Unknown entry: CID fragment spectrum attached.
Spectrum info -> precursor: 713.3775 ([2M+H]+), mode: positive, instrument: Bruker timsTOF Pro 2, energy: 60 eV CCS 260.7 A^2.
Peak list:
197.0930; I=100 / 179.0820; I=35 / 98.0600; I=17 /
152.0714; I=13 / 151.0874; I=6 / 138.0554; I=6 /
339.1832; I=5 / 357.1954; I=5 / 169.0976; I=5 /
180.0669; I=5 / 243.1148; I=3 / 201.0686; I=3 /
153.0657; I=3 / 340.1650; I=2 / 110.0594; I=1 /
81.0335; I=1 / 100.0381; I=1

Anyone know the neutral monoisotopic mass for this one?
356.1848
Precursor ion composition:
C38H49N8O6+
Product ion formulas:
179.0820 C9H11N2O2+, 152.0714 C8H10NO2+, 151.0874 C8H11N2O+, 138.0554 C7H8NO2+, 98.0600 C5H8NO+
The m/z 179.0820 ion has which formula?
C9H11N2O2+
Q: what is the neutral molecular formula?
C19H24N4O3
Total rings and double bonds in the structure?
10
Which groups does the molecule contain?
amide; lactam; benzene ring
In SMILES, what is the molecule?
CC(C)c1ccc(-c2noc(CCC(=O)NC3CCC(=O)NC3)n2)cc1
